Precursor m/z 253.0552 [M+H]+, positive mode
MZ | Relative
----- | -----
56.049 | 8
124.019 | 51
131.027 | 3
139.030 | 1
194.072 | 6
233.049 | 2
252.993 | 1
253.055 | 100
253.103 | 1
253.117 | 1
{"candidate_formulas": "C10H9FN4OS (-0.7 ppm), C14H14Cl2 (+2.6 ppm), C12H13ClN2S (-3.5 ppm), C6H12ClF3N2O3 (-3.7 ppm), C9H16O4S2 (-4.3 ppm); 14 CHNOPSFCl formulas within 5 ppm", "formula": "C10H9FN4OS", "fragments": "124.019 C6H3FNO+", "smiles": "O=C(Nc1nnc(CC)s1)c1ccc(F)nc1", "instrument": "Orbitrap ID-X", "collision_energy": "NCE 20%"}
